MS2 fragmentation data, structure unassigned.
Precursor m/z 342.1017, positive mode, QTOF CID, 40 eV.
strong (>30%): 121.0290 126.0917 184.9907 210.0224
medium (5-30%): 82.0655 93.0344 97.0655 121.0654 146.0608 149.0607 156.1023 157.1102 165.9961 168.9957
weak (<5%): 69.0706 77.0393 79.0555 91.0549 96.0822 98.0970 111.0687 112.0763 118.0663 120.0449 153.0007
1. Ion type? [M+H]+
2. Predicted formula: C15H19NO6S
3. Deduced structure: c1ccc(S(=O)(=O)N2CCOC3(CCOCC3)C2)c(C(=O)O)c1
